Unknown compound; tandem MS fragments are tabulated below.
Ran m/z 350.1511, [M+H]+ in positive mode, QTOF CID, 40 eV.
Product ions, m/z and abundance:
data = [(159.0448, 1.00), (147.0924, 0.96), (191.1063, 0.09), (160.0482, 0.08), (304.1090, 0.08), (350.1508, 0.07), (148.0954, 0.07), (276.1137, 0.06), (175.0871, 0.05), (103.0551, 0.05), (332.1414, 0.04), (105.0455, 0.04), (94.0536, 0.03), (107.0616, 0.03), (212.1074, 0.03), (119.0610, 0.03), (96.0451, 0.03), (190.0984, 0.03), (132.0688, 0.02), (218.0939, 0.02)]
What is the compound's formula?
C20H19N3O3
Structure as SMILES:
Cc1c(C(=O)NC2CCCN(c3cccnc3)C2=O)oc2ccccc12
Which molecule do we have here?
3-methyl-N-[2-oxo-1-(pyridin-3-yl)piperidin-3-yl]-1-benzofuran-2-carboxamide
